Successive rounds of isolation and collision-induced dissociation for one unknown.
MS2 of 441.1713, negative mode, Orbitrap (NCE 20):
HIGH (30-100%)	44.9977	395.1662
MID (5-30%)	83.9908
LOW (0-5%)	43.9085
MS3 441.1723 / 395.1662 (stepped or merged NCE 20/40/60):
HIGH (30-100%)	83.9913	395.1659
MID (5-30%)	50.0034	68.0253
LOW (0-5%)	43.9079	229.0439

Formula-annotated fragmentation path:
C21H25N6O3S-, minus CH2O2 gives C20H23N6OS-
{"adduct": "[M+HCOO]-", "formula": "C20H24N6OS", "smiles": "O=C(CN1CCC(Cn2ccnn2)CC1)NC(c1ccccc1)c1nccs1"}
